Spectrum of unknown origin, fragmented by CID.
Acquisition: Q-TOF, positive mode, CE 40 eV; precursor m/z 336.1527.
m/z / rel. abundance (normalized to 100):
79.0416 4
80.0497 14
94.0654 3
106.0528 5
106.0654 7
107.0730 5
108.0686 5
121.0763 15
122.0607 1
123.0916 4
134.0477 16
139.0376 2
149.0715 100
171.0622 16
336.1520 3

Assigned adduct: [M+H]+. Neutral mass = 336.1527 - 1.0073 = 335.1454 Da.
Accurate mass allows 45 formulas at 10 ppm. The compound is C17H19F2N3O2 (+2.7 ppm, 9 rings plus double bonds).
Top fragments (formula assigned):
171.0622 C9H9F2O+, loss of C8H11N3O
134.0477 C7H6N2O+, loss of C10H14F2NO
123.0916 C7H11N2+, loss of C10H9F2NO2
121.0763 C7H9N2+, loss of C10H11F2NO2
108.0686 C6H8N2+, loss of C11H12F2NO2
107.0730 C7H9N+, loss of C10H11F2N2O2
106.0654 C7H8N+, loss of C10H12F2N2O2
106.0528 C6H6N2+, loss of C11H14F2NO2
80.0497 C5H6N+, loss of C12H14F2N2O2
Possible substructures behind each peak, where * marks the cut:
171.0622 *Cc1cccc(OCC(F)F)c1
134.0477 *C(=O)NC(*)c1ccncc1
123.0916 *NC(C)c1ccncc1
121.0763 *NC(C)c1ccncc1
The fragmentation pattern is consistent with CC(NC(=O)NCc1cccc(OCC(F)F)c1)c1ccncc1, formula C17H19F2N3O2.
